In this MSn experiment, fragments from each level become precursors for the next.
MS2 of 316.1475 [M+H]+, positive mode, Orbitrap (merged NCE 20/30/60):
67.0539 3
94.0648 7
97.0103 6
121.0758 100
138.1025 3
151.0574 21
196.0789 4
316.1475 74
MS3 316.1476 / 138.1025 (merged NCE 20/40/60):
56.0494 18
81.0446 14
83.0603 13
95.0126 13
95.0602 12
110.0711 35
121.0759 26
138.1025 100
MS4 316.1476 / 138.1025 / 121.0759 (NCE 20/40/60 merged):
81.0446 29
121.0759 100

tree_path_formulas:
C17H22N3OS+, minus C10H10OS gives C7H12N3+, minus H3N gives C7H9N2+
FORMULA: C17H21N3OS
SMILES: O=C(NC1CCn2nccc2C1)C1(c2cccs2)CCCC1
